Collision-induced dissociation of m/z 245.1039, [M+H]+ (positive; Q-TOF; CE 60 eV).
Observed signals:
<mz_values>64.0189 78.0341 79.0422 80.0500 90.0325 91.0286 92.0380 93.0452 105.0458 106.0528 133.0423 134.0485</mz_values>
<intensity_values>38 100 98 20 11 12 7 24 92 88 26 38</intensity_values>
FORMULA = C12H12N4O2
GROUPS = amide, nitrile, pyridine
SMILES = Cc1noc2ncc(C(=O)N(C)CCC#N)cc12
NAME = N-(2-cyanoethyl)-N,3-dimethyl-[1,2]oxazolo[5,4-b]pyridine-5-carboxamide
